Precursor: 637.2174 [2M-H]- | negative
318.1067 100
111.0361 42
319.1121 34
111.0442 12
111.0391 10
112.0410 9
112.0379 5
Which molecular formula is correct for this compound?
C16H15F2N3O2
For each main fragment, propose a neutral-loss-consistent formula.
111.0361 C5H4FN2-
Total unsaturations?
10
Predicted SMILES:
O=C(Nc1ccncc1F)NC1CCCOc2cc(F)ccc21
Which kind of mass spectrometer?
Bruker timsTOF Pro 2
CE:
stepped 20/40/60 eV
Collision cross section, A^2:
235.4
